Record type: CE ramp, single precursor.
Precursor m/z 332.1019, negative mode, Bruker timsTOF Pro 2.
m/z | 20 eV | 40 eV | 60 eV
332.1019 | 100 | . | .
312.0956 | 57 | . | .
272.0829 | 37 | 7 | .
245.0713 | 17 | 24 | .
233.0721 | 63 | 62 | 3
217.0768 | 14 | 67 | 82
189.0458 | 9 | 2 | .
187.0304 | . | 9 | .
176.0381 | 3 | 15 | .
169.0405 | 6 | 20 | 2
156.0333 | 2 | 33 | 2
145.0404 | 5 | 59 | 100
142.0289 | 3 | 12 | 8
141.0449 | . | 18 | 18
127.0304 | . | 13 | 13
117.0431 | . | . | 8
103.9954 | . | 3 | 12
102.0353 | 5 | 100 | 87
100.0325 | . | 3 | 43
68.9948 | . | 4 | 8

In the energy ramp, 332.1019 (C17H13F3N3O-) starts as the base peak and 145.0404 (C8H5N2O-) ends as it.
- What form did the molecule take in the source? [M-H]-
- Best-fit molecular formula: C17H14F3N3O
- Proposed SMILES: N#Cc1ccccc1CNc1ccccc1C(=O)NCC(F)(F)F
